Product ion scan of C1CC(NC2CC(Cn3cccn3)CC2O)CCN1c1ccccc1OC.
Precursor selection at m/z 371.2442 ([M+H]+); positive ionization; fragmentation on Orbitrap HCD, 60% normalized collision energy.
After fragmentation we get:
data = {55.0540: (689, "C4H7+"), 121.0519: 396, 130.0649: (142, "C9H8N+"), 134.0598: (253, "C8H8NO+"), 136.0754: (1000, "C8H10NO+"), 162.0911: (640, "C10H12NO+"), 174.0912: (312, "C11H12NO+"), 190.1225: (604, "C12H16NO+")}
